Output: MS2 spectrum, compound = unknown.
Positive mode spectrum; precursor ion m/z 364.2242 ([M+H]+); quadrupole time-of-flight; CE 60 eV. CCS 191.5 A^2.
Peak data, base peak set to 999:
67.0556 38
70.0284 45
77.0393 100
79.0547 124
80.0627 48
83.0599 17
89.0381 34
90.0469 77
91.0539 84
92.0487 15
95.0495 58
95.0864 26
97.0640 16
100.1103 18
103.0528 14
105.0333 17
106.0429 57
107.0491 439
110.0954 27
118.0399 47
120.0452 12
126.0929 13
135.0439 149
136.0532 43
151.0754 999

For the [M+H]+ case the neutral comes to 364.2242 - 1.0073 = 363.2169 Da.
Against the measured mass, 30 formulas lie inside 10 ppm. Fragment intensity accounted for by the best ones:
C19H29N3O4 +3.1 ppm, 100%
C17H26FN7O -3.8 ppm, 98%
C19H30ClN5 -5.6 ppm, 98%
C24H29NO2 -8.0 ppm, 99%
C17H29N7S -9.9 ppm, 100%
Product-ion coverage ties C19H29N3O4 with C17H29N7S; formula assigned as C19H29N3O4 (+3.1 ppm, RDBE 7).
Candidate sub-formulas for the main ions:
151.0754 C9H11O2+, loss of C10H19N3O2
135.0439 C8H7O2+, loss of C11H23N3O2
107.0491 C7H7O+, loss of C12H23N3O3; hydroxybenzyl
95.0495 C6H7O+, loss of C13H23N3O3
91.0539 C7H7+, loss of C12H23N3O4; benzyl/tropylium
90.0469 C7H6+, loss of C12H24N3O4
80.0627 C6H8+, loss of C13H22N3O4
79.0547 C6H7+, loss of C13H23N3O4
77.0393 C6H5+, loss of C13H25N3O4; phenyl
Explained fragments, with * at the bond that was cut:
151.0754 *Cc1ccc(OC)c(OC)c1
135.0439 *c1ccc(OC)c(OC)c1
95.0495 *C(=O)C1CCCC1*
The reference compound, C(C)(NC1CCCC1C(=O)NC)C(=O)NCc1ccc(OC)c(OC)c1, has the formula C19H29N3O4.
